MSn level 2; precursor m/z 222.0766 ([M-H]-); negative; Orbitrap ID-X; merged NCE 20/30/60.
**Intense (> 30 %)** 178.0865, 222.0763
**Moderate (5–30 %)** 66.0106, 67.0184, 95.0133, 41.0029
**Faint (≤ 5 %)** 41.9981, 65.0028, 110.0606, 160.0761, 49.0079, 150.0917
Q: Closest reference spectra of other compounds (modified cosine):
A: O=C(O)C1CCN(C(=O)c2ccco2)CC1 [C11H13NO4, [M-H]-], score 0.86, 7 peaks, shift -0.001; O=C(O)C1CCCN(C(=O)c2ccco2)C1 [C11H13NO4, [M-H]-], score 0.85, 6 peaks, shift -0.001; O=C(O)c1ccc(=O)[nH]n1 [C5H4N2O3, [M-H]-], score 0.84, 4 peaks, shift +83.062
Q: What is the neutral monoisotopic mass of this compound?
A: 223.0845
Q: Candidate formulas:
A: C6H14ClN5O2 (+1.2 ppm), C9H15F2NOS (-1.6 ppm), C11H13NO4 (-2.6 ppm), C12H14FNS (+3.5 ppm)
Q: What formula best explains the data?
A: C11H13NO4
Q: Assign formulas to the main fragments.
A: 178.0865 C10H12NO2-, 67.0184 C4H3O-, 66.0106 C4H2O-
Q: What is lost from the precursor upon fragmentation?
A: CO2 (carbon dioxide) to 178.0865
Q: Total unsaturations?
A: 6
Q: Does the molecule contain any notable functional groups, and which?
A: carboxylic acid; amide; piperidine; furan
Q: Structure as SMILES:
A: O=C(O)C1CCCCN1C(=O)c1ccco1
